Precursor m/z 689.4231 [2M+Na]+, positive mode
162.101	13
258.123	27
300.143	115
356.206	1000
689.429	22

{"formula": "C17H27N5O2", "name": "4-(3-tert-butyl-1,2,4-oxadiazol-5-yl)-N-(3-tert-butyl-1H-pyrazol-5-yl)butanamide", "smiles": "CC(C)(C)c1cc(NC(=O)CCCc2nc(C(C)(C)C)no2)[nH]n1", "instrument": "Bruker timsTOF Pro 2", "collision_energy": "stepped 20/40/60 eV", "ccs": "258.0"}
